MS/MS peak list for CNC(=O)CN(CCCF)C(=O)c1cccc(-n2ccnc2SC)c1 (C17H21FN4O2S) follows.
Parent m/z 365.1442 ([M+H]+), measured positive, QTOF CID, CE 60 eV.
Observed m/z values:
+++ (>30%): 190.0566, 175.0330 [C9H7N2S+], 174.0254. ++ (5-30%): 246.0705, 217.0437, 204.0687, 203.0288, 189.0486 [C10H9N2S+], 188.0412, 176.0403 [C9H8N2S+], 172.0226, 162.0379, 156.0690 [C7H9FN2O+], 155.0619 [C7H8FN2O+], 148.0224, 142.0532 [C6H7FN2O+], 134.0065, 130.0662 [C6H9FNO+], 116.0502 [C5H7FNO+], 89.0396 [C4H6FO+].
